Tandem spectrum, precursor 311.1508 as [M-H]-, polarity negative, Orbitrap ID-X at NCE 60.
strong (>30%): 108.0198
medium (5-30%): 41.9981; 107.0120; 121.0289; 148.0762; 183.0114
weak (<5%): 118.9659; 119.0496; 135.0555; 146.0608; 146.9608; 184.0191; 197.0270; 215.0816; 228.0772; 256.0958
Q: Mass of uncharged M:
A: 312.1586
Q: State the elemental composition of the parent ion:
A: C17H19N4O2-
Q: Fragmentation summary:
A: 256.0958 C13H12N4O2-; 148.0762 C9H10NO-; 108.0198 C4H2N3O-; 107.0120 C4HN3O-; 41.9981 CNO-
Q: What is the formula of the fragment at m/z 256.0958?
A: C13H12N4O2-
Q: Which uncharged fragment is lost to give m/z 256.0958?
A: C4H7
Q: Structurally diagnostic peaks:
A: 41.9981 = cyanate
Q: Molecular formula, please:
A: C17H20N4O2
Q: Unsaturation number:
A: 10
Q: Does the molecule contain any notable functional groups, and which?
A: amide, benzene ring, pyrazole
Q: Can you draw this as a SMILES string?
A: CN(C)C(=O)c1ccc(C(=O)Nc2cnn(CC3CC3)c2)cc1
